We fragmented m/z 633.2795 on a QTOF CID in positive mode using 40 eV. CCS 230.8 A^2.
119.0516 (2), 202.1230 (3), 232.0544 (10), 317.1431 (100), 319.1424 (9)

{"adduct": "[2M+H]+", "formula": "C16H20N4OS", "smiles": "s1nc(C)nc1NCc1cccc(C(=O)N2CCCCC2)c1", "name": "3-methyl-N-{[3-(piperidine-1-carbonyl)phenyl]methyl}-1,2,4-thiadiazol-5-amine"}
